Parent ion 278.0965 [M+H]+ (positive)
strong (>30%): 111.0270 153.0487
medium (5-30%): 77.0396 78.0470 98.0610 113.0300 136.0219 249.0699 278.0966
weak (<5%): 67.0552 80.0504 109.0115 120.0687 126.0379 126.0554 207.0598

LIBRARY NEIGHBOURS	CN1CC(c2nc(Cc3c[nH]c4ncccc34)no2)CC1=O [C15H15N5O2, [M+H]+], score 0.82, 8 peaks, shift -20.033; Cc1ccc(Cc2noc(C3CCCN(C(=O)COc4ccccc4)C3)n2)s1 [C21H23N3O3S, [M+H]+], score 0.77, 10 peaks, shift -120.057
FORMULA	C13H15N3O2S
PRECURSOR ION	C13H16N3O2S+
FRAGMENTS	249.0699 C12H13N2O2S+; 207.0598 C10H11N2OS+; 153.0487 C7H9N2S+; 111.0270 C6H7S+; 98.0610 C5H8NO+
SMILES	C(c1noc(C2CCC(=O)NC2)n1)c1ccc(C)s1
INSTRUMENT	Bruker timsTOF Pro 2
COLLISION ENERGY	stepped 20/40/60 eV
CCS	160.2
